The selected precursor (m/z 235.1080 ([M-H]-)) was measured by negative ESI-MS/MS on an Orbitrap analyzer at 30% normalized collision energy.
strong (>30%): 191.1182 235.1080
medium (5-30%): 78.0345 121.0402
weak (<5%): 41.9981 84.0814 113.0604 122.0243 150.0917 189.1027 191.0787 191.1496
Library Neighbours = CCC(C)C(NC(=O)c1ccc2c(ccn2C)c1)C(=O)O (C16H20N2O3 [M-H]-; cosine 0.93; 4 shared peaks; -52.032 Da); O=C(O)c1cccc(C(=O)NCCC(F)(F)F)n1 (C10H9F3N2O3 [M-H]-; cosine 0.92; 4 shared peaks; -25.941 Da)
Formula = C12H16N2O3
Fragments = 191.1182 C11H15N2O-, 121.0402 C6H5N2O-, 78.0345 C5H4N-
Neutral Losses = CO2 (carbon dioxide) to 191.1182
Smiles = CC(C)C(C)(NC(=O)c1cccnc1)C(=O)O
